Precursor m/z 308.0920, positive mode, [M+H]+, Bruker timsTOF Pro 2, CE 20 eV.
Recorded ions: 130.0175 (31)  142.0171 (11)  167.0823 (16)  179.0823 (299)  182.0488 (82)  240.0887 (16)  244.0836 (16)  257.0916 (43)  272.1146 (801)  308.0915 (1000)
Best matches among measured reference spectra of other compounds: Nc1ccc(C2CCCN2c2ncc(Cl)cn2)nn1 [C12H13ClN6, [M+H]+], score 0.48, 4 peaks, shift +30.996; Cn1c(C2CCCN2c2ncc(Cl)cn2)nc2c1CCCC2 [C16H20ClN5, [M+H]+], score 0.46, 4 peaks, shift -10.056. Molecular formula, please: C13H14ClN5O2. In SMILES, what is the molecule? N1(c2ncncc2Cl)CCCC1c1ncc(OC)c(=O)[nH]1.
